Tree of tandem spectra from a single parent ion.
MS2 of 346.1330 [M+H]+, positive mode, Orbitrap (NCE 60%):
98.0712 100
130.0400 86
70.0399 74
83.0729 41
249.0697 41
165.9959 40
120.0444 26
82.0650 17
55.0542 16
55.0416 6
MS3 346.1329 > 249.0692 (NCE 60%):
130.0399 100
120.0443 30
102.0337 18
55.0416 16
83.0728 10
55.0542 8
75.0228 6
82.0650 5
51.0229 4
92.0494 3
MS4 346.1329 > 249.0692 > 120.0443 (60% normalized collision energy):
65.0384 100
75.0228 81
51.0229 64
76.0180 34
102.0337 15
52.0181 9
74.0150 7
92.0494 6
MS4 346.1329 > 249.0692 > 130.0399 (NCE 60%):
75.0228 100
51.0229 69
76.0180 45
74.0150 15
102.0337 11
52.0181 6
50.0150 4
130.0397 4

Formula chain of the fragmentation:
C16H20N5O2S+ -(C4H7N3)-> C12H13N2O2S+
Formula: C16H19N5O2S. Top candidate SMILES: CCn1cnnc1C1CCCCN1S(=O)(=O)c1cccc(C#N)c1.
